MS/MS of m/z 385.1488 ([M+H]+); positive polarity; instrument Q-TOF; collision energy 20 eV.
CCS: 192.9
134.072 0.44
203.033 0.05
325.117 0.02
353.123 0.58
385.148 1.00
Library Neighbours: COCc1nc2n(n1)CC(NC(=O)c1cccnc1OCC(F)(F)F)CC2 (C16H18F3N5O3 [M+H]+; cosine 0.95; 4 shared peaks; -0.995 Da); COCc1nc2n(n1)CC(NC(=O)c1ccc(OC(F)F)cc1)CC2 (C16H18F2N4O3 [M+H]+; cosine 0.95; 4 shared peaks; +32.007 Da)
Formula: C17H19F3N4O3
Name: N-[2-(methoxymethyl)-5H,6H,7H,8H-[1,2,4]triazolo[1,5-a]pyridin-6-yl]-3-methyl-4-(trifluoromethoxy)benzamide
Smiles: COCc1nc2n(n1)CC(NC(=O)c1ccc(OC(F)(F)F)c(C)c1)CC2
